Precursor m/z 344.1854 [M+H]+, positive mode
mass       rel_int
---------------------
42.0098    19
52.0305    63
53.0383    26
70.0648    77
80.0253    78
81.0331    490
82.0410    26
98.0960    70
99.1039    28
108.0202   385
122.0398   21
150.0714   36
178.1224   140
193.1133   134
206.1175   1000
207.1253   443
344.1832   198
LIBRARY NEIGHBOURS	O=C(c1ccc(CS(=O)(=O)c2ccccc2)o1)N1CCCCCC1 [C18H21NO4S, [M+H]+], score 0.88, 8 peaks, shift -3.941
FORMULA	C20H25NO4
RDBE	9
SMILES	CCOc1ccc(OCc2ccc(C(=O)N3CCC(C)CC3)o2)cc1
INSTRUMENT	Orbitrap ID-X
COLLISION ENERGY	merged NCE 20/30/60
